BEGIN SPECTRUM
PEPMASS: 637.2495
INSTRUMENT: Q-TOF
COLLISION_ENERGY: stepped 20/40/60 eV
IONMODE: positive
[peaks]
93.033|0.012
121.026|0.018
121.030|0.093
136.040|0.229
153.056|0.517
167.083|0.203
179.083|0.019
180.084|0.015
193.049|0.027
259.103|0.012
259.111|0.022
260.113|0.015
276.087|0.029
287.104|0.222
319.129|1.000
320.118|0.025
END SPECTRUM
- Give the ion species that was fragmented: [2M+H]+
- Neutral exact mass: 318.1216
- Top-ranked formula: C16H18N2O5
- Write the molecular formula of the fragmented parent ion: C32H37N4O10+
- Deduced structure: COC(=O)c1cc(CN(C)C(=O)c2ccc(O)nc2C)oc1C
